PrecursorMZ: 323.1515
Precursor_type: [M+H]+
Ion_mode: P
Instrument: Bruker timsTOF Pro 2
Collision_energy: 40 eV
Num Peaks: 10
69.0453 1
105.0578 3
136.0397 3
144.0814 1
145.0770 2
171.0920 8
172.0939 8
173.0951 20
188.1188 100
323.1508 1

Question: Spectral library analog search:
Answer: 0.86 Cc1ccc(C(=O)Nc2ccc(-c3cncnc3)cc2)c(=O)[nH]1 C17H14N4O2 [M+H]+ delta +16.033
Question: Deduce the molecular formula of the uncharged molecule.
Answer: C18H18N4O2
Question: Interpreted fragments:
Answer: 188.1188 C11H14N3+; 171.0920 C11H11N2+
Question: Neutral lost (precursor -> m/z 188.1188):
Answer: C7H5NO2
Question: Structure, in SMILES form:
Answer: Cc1ccc(C(=O)NC(C)c2ccc(-n3ccnc3)cc2)c(=O)[nH]1
Question: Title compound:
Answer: N-{1-[4-(1H-imidazol-1-yl)phenyl]ethyl}-6-methyl-2-oxo-1,2-dihydropyridine-3-carboxamide
